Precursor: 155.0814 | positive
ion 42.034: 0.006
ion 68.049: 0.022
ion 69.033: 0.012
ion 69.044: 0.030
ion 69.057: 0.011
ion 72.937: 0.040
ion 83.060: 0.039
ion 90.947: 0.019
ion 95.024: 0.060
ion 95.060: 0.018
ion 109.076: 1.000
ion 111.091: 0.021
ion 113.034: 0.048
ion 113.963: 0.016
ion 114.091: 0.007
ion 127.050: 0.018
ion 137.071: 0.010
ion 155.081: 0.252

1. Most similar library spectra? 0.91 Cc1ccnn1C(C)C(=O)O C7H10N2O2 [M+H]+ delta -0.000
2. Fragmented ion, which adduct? [M+H]+
3. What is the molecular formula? C7H10N2O2
4. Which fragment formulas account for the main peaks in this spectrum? 109.076 C6H9N2+, 95.024 C4H3N2O+, 83.060 C4H7N2+
5. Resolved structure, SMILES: Cc1n[nH]c(C)c1CC(=O)O
6. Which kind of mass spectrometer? Orbitrap ID-X
7. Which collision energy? NCE 30%
